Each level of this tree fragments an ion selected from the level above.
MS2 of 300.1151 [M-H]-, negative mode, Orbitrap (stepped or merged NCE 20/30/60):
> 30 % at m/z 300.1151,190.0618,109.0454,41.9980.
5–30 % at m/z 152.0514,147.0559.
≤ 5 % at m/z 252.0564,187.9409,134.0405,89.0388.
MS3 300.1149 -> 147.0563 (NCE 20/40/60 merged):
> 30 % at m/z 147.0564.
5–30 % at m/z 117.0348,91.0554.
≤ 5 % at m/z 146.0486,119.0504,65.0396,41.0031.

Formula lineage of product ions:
C16H15FN3O2- -(C8H8FNO)-> C8H7N2O-
Based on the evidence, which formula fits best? C16H16FN3O2. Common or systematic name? 2-(3-fluorophenyl)-N-(3-oxo-2,3,5,6,7,8-hexahydrocinnolin-6-yl)acetamide. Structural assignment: O=C(Cc1cccc(F)c1)NC1CCc2n[nH]c(=O)cc2C1.
